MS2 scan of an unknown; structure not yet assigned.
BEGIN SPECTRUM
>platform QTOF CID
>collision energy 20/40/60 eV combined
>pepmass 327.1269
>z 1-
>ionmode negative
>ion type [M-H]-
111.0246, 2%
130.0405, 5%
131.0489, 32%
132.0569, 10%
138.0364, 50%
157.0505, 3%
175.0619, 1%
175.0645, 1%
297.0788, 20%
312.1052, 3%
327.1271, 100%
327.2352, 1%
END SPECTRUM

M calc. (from [M-H]-): 327.1269 + 1.0073 = 328.1342 Da
Tolerance 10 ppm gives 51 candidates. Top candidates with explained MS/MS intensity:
C10H17FN10S -0.2 ppm, 100%
C14H18F2N4O3 -1.6 ppm, 100%
C17H17FN4O2 +1.9 ppm, 100%
C17H20N4OS -4.9 ppm, 100%
C20H16N4O +5.4 ppm, 100%
Fragment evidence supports C17H17FN4O2 and C20H16N4O equally; accepted formula C17H17FN4O2 at +1.9 ppm with RDBE 11.
Candidate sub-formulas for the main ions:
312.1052 C16H13FN4O2-, loss of a methyl radical (CH3)
297.0788 C15H10FN4O2-, loss of C2H6
132.0569 C7H6N3-, loss of C10H10FNO2
131.0489 C9H7O-, loss of C8H9FN4O
130.0405 C7H4N3-, loss of C10H12FNO2
The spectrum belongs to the C17H17FN4O2 compound COc1ccc(C(C)NC(=O)c2cnc3[nH]c(C)nc3c2)cc1F.
